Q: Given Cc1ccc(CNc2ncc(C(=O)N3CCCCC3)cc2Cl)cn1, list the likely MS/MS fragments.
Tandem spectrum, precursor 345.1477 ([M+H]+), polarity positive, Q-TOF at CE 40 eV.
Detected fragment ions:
[77.039,50];
[79.054,35];
[106.066,1000];
[112.077,32];
[155.002,324];
[196.088,26];
[224.081,21];
[260.059,678];
[345.148,45]
